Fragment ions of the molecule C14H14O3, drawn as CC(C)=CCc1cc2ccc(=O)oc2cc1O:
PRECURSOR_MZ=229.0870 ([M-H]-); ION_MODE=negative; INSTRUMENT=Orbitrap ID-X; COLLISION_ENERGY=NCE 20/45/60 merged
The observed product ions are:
strong (>30%): 174.0317 [C10H6O3-] 229.0862 [C14H13O3-]
medium (5-30%): 130.0420 [C9H6O-] 173.0240 [C10H5O3-]
weak (<5%): 145.0291 [C9H5O2-] 146.0370 [C9H6O2-] 213.0554 [C13H9O3-]
